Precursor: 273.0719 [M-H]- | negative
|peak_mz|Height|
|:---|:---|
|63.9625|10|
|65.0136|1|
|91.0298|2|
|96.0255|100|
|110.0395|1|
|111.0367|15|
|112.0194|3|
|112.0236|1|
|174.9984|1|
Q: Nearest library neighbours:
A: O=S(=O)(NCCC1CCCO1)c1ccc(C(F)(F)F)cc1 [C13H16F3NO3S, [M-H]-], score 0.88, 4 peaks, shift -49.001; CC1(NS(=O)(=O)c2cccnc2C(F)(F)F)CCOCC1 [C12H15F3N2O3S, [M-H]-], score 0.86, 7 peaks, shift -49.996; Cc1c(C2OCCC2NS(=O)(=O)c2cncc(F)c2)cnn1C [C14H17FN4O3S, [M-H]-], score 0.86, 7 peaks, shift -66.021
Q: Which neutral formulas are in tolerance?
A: C11H15FN2O3S (+1.6 ppm), C9H17F3N2S2 (+2.4 ppm), C10H14N2O7 (-3.4 ppm); 41 CHNOPSFCl formulas within 10 ppm
Q: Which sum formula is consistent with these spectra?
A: C11H15FN2O3S
Q: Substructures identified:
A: sulfonamide, pyridine, aryl fluoride
Q: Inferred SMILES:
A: S(=O)(=O)(NC(C)C1CCCO1)c1cncc(F)c1
Q: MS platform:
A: Bruker timsTOF Pro 2
Q: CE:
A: 60 eV
Q: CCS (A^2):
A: 155.8
